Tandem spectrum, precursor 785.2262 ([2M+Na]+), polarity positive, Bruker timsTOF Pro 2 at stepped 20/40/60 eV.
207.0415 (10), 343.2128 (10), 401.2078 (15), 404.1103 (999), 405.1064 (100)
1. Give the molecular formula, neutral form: C19H18F3NO4
2. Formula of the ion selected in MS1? C38H36F6N2NaO8+
3. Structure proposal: COc1ccc(CC(=O)N(CCC(=O)O)Cc2ccc(F)c(F)c2)cc1F
4. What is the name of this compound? 3-{N-[(3,4-difluorophenyl)methyl]-2-(3-fluoro-4-methoxyphenyl)acetamido}propanoic acid
